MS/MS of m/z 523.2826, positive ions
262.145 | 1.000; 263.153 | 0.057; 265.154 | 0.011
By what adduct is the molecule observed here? [2M+H]+. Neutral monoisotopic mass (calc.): 261.1365. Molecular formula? C15H19NO3. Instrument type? Bruker timsTOF Pro 2. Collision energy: 20 eV. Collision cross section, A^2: 221.4.
